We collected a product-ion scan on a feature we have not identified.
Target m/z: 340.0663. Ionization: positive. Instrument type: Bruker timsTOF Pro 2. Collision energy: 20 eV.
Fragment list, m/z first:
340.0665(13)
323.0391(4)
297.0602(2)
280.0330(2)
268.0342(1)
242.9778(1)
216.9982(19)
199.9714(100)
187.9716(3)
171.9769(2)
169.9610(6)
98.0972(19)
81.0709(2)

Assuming [M+H]+, subtracting the adduct gives 340.0663 - 1.0073 = 339.0590 Da for the neutral.
Elemental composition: C14H18BrN3O2, +2.3 ppm, RDBE 7.
The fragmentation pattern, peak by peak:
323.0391 C14H16BrN2O2+, loss of ammonia (H3N)
216.9982 C7H10BrN2O+, loss of C7H9NO
199.9714 C7H7BrNO+, loss of C7H12N2O
169.9610 C6H5BrN+, loss of C8H14N2O2
98.0972 C6H12N+, loss of C8H7BrN2O2
Here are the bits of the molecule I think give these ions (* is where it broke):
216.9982 *NCc1cc(Br)cnc1OC
199.9714 *Cc1cc(Br)cnc1OC
169.9610 *Cc1cc(Br)cnc1*
98.0972 *NCC1=CCCC1
With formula C14H18BrN3O2, the structure that explains the spectrum is COc1ncc(Br)cc1CNC(=O)NCC1=CCCC1.
